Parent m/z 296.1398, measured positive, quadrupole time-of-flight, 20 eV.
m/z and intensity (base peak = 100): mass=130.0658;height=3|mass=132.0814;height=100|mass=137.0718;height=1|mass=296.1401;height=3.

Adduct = [M+H]+
Formula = C17H17N3O2
Smiles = NC(=O)c1ccc(NC(=O)C2Cc3ccccc3CN2)cc1
